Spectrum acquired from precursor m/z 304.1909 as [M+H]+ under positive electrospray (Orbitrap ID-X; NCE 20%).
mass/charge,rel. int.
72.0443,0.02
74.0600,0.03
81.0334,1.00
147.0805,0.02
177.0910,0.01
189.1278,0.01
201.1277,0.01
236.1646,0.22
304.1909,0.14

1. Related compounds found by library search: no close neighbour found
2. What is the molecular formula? C18H25NO3
3. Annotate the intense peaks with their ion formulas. 236.1646 C14H22NO2+, 81.0334 C5H5O+
4. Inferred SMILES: Cc1ccc(C(C)C)c(OCC(O)CNCc2ccco2)c1
